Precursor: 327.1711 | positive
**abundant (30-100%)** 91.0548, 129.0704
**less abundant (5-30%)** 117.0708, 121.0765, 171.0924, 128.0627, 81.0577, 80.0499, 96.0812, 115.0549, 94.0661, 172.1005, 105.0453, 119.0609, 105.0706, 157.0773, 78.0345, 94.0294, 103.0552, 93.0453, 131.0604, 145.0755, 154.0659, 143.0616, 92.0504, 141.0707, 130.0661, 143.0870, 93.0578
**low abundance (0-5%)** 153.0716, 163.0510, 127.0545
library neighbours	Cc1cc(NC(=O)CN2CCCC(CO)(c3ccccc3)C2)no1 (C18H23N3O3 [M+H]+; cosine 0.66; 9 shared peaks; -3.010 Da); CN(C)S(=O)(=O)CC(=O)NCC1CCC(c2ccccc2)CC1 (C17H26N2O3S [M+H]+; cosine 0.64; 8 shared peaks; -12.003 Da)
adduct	[M+H]+
formula	C19H22N2O3
precursor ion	C19H23N2O3+
rdbe	10
smiles	O=C(O)c1cccc(N2CCCC(CO)(Cc3ccccc3)C2)n1
instrument	Bruker timsTOF Pro 2
collision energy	60 eV
ccs	172.5
